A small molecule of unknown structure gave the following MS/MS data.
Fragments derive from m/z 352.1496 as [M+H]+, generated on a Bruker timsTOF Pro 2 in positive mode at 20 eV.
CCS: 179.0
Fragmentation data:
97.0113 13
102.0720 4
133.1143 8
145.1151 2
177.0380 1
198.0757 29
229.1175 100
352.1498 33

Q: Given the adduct [M+H]+, what is the neutral mass? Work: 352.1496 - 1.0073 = 351.1423 Da.
Mass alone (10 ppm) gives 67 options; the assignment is C17H22FN3O2S, error +1.8 ppm, RDBE 8.
What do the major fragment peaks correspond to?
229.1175 C11H18FN2S+, loss of C6H5NO2
198.0757 C10H13FNS+, loss of C7H10N2O2
133.1143 C6H14FN2+, loss of C11H9NO2S
102.0720 C5H9FN+, loss of C12H14N2O2S
Putative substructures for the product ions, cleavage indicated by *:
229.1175 *N(C)CC1CC(F)CN1Cc1cccs1
198.0757 *CC1CC(F)CN1Cc1cccs1
133.1143 *N(C)CC1CC(F)CN1*
So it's O=C(NCc1ccoc1)N(C)CC1CC(F)CN1Cc1cccs1, which fits C17H22FN3O2S.
